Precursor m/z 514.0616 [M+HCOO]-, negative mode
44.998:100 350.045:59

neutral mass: 469.0629
candidate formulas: C21H18F3NO4S2 (+1.0 ppm), C20H14ClFN7O2P (+3.2 ppm), C16H20Cl2F2N5O3P (-3.2 ppm), C17H18ClFN7O2PS (-4.0 ppm), C19H10ClF2N9O2 (+4.2 ppm); 198 CHNOPSFCl formulas within 5 ppm
formula: C21H18F3NO4S2
smiles: O=C(c1cccs1)N(Cc1ccc(-c2cccc(C(F)(F)F)c2)o1)C1CCS(=O)(=O)C1
instrument: Orbitrap ID-X
collision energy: 15% (normalized)
